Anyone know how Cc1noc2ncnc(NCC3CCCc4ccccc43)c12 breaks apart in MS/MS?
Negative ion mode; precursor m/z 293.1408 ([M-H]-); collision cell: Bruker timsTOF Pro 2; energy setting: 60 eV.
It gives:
78.0345/0.05
91.0295/0.10
105.0325/0.03
106.0408/0.30 C5H4N3-
118.0416/0.05 C6H4N3-
121.0401/0.05
122.0332/0.03
133.0518/0.08 C6H5N4-
147.0311/0.05 C6H3N4O-
149.0475/0.11 C6H5N4O-
161.0462/1.00 C7H5N4O-
Ion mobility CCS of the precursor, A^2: 191.5
